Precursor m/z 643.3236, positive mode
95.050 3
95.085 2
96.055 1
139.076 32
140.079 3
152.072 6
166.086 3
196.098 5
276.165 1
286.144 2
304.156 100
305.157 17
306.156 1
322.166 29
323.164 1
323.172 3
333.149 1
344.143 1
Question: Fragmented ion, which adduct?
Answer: [2M+H]+
Question: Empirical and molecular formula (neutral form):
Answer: C17H23NO5
Question: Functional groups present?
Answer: carboxylic acid, amide, benzene ring
Question: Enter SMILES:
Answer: Cc1ccccc1OCC(=O)NCC(C(=O)O)C1CCOCC1
Question: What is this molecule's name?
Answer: 3-[2-(2-methylphenoxy)acetamido]-2-(oxan-4-yl)propanoic acid
Question: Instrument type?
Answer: Bruker timsTOF Pro 2
Question: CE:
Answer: 40 eV
Question: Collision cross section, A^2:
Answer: 247.5
